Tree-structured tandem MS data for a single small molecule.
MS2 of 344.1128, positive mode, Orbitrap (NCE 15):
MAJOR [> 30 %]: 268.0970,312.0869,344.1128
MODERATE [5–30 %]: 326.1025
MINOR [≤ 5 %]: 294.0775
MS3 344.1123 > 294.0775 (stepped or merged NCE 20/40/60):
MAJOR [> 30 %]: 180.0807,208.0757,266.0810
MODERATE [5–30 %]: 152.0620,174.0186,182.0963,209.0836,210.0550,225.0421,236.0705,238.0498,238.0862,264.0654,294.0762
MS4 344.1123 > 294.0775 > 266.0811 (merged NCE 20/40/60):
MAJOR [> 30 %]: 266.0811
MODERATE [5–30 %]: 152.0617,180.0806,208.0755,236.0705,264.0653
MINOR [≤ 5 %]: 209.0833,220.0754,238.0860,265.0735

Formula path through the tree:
C18H18NO6+ -(CH6O2)-> C17H12NO4+ -(CO)-> C16H12NO3+
Give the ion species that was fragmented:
[M+H]+
Composition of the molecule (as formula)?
C18H17NO6
What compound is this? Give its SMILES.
COC(=O)c1cc(-c2cc3c(cc2C(=O)O)OCO3)n2c1CCCC2
